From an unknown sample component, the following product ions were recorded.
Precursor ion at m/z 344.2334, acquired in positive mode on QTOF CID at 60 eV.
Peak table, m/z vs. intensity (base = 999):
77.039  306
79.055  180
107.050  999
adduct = [M+H]+
formula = C20H29N3O2
smiles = O=C1NCCN1C1CCN(Cc2ccccc2OC2CCCC2)CC1
